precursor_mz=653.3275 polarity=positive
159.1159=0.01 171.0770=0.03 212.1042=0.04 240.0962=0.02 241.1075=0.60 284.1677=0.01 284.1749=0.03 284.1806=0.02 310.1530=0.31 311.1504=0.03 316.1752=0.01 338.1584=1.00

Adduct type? [2M+Na]+. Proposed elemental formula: C16H21N5O2. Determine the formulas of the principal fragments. 338.1584 C16H21N5NaO2+, 241.1075 C13H13N4O+, 212.1042 C12H15NNaO+. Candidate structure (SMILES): CCOc1ccc(C2CCCN2C(=O)Cn2nnnc2C)cc1. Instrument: Bruker timsTOF Pro 2. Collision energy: 40 eV. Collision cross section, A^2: 253.5.
